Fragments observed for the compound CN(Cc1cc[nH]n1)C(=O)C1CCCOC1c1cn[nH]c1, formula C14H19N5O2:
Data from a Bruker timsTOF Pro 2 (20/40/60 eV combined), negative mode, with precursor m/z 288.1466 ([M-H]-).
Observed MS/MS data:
208.110	999
151.088	846
288.147	256
106.056	147
178.099	65
95.026	43
121.077	30
133.077	28
258.137	26
CCS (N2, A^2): 164.7
